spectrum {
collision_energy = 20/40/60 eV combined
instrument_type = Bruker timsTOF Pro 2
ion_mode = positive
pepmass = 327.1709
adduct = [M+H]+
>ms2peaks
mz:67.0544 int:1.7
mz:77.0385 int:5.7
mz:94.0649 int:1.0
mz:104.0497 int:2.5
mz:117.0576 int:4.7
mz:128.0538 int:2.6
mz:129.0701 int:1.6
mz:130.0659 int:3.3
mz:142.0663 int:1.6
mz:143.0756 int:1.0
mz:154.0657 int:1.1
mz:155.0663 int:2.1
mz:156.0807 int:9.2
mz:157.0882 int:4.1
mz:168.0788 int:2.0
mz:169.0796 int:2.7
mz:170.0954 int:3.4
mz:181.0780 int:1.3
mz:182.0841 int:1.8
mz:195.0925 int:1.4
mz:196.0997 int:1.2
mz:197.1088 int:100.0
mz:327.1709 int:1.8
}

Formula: C19H22N2O3
Groups: ester, alcohol, benzene ring, pyrazole
Smiles: O=C(OCc1nn(-c2ccccc2)c2c1CCC2)C1(O)CCCC1
